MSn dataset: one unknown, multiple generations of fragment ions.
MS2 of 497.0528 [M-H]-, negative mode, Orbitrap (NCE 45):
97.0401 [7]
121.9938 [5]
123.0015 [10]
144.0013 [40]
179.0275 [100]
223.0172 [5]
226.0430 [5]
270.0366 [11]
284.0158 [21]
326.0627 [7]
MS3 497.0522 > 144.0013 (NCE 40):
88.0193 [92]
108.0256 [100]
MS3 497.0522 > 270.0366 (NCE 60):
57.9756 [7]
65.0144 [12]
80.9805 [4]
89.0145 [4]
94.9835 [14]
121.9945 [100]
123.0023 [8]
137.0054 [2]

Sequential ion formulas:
C20H19ClFN4O4S2- -(C14H15N3O4S2)-> C6H4ClFN-
Question: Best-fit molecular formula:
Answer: C20H20ClFN4O4S2
Question: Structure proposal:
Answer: CCc1nc(-c2csc(S(=O)(=O)N3CCCC(C(=O)Nc4ccc(F)c(Cl)c4)C3)c2)no1
